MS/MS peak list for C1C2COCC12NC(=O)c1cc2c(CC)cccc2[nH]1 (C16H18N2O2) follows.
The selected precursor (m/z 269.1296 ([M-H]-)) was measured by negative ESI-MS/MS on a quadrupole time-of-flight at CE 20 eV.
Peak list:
269.130; I=100 C16H17N2O2-
251.120; I=5 C16H15N2O-
241.135; I=8 C15H17N2O-
241.099; I=16 C14H13N2O2-
239.119; I=14 C15H15N2O-
228.091; I=38 C13H12N2O2-
226.076; I=16 C13H10N2O2-
213.103; I=10 C13H13N2O-
212.108; I=3 C14H14NO-
202.087; I=4
188.072; I=5
187.088; I=24 C11H11N2O-
144.082; I=13 C10H10N-
143.075; I=2 C10H9N-
Ion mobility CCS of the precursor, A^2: 170.9
